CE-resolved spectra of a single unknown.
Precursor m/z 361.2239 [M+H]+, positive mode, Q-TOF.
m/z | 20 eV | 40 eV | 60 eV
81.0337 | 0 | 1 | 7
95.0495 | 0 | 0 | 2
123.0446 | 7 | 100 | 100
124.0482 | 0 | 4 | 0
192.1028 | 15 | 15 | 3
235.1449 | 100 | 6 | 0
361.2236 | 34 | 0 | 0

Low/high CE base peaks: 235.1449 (C13H19N2O2+) / 123.0446 (C7H7O2+).
1. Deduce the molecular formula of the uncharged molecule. C19H28N4O3
2. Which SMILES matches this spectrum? c1(CN2CCC(NC(=O)c3cc(C)oc3C)CC2)nc(C(C)(C)C)no1
